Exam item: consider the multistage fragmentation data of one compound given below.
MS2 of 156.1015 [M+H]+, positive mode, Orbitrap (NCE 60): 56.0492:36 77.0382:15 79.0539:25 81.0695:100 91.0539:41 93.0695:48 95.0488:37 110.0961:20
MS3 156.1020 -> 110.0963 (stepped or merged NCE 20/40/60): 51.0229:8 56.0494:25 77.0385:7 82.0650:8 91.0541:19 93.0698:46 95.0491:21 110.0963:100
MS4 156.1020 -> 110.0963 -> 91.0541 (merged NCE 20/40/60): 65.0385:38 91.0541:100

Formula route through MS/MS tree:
C8H14NO2+ -(CH2O2)-> C7H12N+ -(H5N)-> C7H7+
State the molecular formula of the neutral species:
C8H13NO2
Structure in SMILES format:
C12(C(=O)O)CCC(CC1)NC2
